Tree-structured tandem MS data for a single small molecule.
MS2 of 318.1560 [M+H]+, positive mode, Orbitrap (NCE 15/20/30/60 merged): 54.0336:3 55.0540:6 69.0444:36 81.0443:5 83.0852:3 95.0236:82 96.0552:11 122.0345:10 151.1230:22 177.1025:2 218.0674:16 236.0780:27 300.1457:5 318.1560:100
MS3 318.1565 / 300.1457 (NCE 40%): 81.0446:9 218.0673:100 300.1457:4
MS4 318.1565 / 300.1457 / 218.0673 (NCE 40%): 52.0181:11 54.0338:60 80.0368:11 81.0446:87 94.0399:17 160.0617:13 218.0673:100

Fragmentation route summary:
C15H20N5O3+, minus H2O gives C15H18N5O2+, minus C6H10 gives C9H8N5O2+
1. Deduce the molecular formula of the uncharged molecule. C15H19N5O3
2. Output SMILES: O=C(O)Cn1ccc(NC(=O)c2cnn(C3CCCCC3)c2)n1
